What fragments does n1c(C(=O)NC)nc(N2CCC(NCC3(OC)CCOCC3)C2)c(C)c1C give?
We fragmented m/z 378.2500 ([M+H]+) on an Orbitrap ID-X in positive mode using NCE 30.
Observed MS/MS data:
72.0803 3 C4H10N+
205.1083 4 C10H13N4O+
231.1241 2 C12H15N4O+
233.1397 13 C12H17N4O+
250.1661 7 C12H20N5O+
346.2234 100 C18H28N5O2+
378.2500 5 C19H32N5O3+
